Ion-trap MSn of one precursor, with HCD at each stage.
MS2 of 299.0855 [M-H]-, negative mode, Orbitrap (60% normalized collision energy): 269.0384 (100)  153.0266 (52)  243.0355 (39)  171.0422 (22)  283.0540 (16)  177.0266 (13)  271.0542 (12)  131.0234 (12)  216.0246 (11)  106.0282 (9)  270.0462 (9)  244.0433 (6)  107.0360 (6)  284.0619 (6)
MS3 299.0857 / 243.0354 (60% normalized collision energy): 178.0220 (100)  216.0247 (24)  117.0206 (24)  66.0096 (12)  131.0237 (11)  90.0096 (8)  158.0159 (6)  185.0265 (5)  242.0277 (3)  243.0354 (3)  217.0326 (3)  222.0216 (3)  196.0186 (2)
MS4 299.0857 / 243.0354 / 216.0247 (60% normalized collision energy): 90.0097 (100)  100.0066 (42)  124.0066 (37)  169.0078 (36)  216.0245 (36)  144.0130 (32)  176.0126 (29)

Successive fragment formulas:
C14H9F2N6-, minus C3H6N gives C11H3F2N5-, minus CHN gives C10H2F2N4-
formula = C14H10F2N6
class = Purines and purine derivatives
name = Cruzain-IN-1
smiles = CCn1cnc2c(Nc3cc(F)cc(F)c3)nc(C#N)nc21
